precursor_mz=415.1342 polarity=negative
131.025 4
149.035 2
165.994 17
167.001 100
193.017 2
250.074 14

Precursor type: [M-H]-
Formula: C21H22ClFN4O2
Determine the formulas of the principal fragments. 250.074 C12H13ClN3O-; 165.994 C7H3ClN2O-; 131.025 C7H3N2O-
Superclass/class: Benzenoids > Benzene and substituted derivatives > Benzoic acids and derivatives
Translate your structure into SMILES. O=C(NCCN1CCC(n2c(=O)[nH]c3cc(Cl)ccc32)CC1)c1ccc(F)cc1
Q: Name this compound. Halopemide
Instrument: Orbitrap ID-X
Which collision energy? NCE 60
